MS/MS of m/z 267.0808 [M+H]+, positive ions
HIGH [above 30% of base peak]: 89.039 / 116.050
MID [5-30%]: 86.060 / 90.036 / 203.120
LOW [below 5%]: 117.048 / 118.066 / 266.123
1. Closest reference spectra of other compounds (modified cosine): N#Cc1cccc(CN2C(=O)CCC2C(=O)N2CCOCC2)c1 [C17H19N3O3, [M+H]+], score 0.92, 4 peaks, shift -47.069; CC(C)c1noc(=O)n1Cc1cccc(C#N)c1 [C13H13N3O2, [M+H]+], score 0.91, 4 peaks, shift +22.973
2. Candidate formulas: C12H14N2O3S (+3.8 ppm), C14H12F2O3 (-7.2 ppm), C7H12F2N6OS (-9.8 ppm); 32 CHNOPSFCl formulas within 10 ppm
3. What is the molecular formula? C12H14N2O3S
4. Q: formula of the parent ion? C12H15N2O3S+
5. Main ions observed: 116.050 C8H6N+; 89.039 C7H5+; 86.060 C4H8NO+
6. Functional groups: nitrile; sulfonamide; benzene ring; morpholine
7. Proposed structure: N#Cc1ccccc1CS(=O)(=O)N1CCOCC1
8. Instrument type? Bruker timsTOF Pro 2
9. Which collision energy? stepped 20/40/60 eV
10. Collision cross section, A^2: 150.0
